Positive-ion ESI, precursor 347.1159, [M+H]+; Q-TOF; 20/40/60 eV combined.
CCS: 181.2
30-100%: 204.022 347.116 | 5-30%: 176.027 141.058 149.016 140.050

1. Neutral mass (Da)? 346.1084
2. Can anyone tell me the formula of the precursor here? C18H20ClN2O3+
3. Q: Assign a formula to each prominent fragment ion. 204.022 C11H7ClNO+, 176.027 C10H7ClN+, 141.058 C10H7N+, 140.050 C10H6N+
4. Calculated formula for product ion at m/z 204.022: C11H7ClNO+
5. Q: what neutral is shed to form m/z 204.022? C7H13NO2
6. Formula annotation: C18H19ClN2O3
7. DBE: 10
8. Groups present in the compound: carboxylic acid, amide, benzene ring, pyridine, piperidine, aryl chloride
9. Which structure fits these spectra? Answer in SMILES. n1c(C)ccc2cc(Cl)cc(C(=O)N3CCC(CC(=O)O)CC3)c12
